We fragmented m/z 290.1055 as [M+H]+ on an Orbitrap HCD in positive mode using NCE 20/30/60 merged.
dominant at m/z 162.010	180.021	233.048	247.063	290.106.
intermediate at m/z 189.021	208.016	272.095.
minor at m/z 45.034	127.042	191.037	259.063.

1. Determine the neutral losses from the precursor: H2O (water) to 272.095
2. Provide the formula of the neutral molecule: C15H16ClN3O
3. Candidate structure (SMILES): CN1CCN(C(=O)c2cc(Cl)c3ccccc3n2)CC1
